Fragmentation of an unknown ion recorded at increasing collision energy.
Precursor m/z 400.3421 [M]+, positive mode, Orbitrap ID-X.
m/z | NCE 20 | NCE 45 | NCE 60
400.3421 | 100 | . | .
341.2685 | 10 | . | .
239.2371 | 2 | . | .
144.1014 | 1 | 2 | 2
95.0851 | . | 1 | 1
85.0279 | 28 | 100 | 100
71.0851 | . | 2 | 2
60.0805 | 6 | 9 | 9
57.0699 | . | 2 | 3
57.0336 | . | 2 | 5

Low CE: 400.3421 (C23H46NO4+) most intense. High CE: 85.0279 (C4H5O2+) most intense.
{"fragments": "85.0279 C4H5O2+", "formula": "C23H46NO4+", "class": "Fatty Acyls / Fatty acid esters", "name": "Palmitoylcarnitine", "smiles": "CCCCCCCCCCCCCCCC(=O)OC(CC(=O)O)C[N+](C)(C)C", "reported_from": "Homo sapiens"}
